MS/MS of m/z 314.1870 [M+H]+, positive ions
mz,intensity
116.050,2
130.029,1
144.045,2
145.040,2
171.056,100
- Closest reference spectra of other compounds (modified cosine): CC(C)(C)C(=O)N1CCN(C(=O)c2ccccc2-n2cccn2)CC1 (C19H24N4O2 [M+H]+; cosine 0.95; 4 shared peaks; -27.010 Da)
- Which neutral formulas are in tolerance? C18H23N3O2 (+2.2 ppm), C16H28NO3P (-3.1 ppm), C11H28FN5S2 (+8.6 ppm); 25 CHNOPSFCl formulas within 10 ppm
- Anyone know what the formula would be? C18H23N3O2
- Calculated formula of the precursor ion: C18H24N3O2+
- Tentative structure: CC1(C)CCCC(CNC(=O)c2ccccc2-n2cccn2)O1
- Instrument: Bruker timsTOF Pro 2
- Which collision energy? 40 eV
- Collision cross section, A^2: 176.2
